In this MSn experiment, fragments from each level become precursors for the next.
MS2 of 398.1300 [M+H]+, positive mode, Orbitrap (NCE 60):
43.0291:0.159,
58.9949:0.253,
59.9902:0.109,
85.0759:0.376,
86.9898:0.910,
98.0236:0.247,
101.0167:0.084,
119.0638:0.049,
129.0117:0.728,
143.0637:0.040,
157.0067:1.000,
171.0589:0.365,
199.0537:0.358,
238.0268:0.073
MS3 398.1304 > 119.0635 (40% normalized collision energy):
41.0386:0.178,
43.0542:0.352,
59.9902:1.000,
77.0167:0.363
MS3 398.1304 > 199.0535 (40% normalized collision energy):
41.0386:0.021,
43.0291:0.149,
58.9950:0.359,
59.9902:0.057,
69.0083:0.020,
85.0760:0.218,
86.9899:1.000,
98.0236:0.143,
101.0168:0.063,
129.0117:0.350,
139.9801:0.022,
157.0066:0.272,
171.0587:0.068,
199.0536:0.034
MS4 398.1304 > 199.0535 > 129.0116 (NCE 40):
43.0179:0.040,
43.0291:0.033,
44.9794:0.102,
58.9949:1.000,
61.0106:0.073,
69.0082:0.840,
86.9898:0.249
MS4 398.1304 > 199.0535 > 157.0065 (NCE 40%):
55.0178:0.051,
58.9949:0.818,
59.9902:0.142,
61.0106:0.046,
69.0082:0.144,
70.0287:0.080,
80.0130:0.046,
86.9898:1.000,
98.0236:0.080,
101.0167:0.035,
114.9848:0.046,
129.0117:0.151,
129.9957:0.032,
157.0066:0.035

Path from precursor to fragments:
C18H25ClN3O3S+ -(C10H14ClNO)-> C8H11N2O2S+ -(C3H6)-> C5H5N2O2S+
1. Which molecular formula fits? C18H24ClN3O3S
2. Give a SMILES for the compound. CC(C)N1C(=O)C(CC(=O)Nc2cc(Cl)ccc2OC)SC1=NC(C)C
